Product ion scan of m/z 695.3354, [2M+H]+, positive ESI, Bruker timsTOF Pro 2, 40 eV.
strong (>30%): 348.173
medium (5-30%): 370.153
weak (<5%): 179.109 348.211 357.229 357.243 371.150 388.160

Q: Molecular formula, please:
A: C21H21N3O2
Q: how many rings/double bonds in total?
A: 13
Q: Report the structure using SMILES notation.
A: n1c(C)n(-c2ccc(C(=O)N3CCCC3C)cc2)c(=O)c2ccccc12
